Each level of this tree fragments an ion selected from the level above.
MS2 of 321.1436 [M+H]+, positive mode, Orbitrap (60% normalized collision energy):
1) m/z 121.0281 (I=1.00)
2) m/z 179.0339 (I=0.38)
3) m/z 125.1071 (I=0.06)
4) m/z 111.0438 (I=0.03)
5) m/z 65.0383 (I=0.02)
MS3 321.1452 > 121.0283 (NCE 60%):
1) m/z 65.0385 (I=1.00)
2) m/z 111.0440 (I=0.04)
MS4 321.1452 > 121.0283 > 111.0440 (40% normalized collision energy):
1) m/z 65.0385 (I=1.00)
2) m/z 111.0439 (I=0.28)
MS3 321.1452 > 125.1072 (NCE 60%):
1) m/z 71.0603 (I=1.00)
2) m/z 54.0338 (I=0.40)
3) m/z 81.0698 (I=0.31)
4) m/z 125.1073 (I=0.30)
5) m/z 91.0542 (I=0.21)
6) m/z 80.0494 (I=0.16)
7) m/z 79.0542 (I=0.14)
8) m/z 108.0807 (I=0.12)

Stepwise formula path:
C16H21N2O5+ -(C9H16N2O3)-> C7H5O2+
C16H21N2O5+ -(C9H8O5)-> C7H13N2+
{"formula": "C16H20N2O5", "smiles": "C(N)(=O)C1CCCC(NC(=O)c2ccc(OCC(=O)O)cc2)C1"}
